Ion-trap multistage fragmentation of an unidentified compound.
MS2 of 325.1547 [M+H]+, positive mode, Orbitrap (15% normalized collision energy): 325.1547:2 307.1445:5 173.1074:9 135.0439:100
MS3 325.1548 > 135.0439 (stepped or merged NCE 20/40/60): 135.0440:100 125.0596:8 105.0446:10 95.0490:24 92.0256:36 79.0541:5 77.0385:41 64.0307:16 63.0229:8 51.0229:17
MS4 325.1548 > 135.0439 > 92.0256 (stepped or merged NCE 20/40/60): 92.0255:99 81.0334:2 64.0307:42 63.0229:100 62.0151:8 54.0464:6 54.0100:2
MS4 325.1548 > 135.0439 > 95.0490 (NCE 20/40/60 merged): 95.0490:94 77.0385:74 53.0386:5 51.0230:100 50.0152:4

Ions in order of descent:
C19H21N2O3+ -(C11H14N2O)-> C8H7O2+ -(C2H3O)-> C6H4O+
C19H21N2O3+ -(C11H14N2O)-> C8H7O2+ -(C2O)-> C6H7O+
{"formula": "C19H20N2O3", "smiles": "CCC1=NN(C(=O)c2ccc(OC)cc2)C(O)(c2ccccc2)C1", "name": "3-ethyl-1-(4-methoxybenzoyl)-5-phenyl-4,5-dihydro-1H-pyrazol-5-ol"}
